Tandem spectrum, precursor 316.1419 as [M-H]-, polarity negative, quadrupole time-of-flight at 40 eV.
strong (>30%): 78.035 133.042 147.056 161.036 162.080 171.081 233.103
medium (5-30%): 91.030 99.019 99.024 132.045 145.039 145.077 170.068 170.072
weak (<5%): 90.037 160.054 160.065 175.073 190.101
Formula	C15H19N5O3
Smiles	C=CCNC(=O)NC(=O)Cn1nc(CC)c(CC)c(C#N)c1=O
